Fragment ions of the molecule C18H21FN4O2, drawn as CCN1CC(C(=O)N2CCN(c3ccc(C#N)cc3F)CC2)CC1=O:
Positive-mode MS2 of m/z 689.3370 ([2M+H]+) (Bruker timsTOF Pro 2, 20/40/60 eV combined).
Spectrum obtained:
{206.1087, 3%}, {288.1138, 10%}, {345.1726, 100%}
